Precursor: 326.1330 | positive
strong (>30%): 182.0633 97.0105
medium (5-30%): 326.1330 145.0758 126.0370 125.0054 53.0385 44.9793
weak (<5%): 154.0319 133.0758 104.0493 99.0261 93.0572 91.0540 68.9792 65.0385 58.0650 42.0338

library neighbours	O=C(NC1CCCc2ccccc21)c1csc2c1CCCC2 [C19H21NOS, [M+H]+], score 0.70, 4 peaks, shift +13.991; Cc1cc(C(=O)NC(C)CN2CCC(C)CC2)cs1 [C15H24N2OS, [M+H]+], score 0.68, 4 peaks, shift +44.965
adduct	[M+H]+
formula	C18H19N3OS
fragments	182.0633 C9H12NOS+, 154.0319 C7H8NOS+, 145.0758 C9H9N2+, 126.0370 C6H8NS+, 125.0054 C6H5OS+, 97.0105 C5H5S+
smiles	O=C(Cc1cccs1)NCCCn1ccnc1-c1ccccc1
instrument	Orbitrap ID-X, MSn scans merged into one pseudo-MS2
collision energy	stepped or merged NCE 20/30/40/60
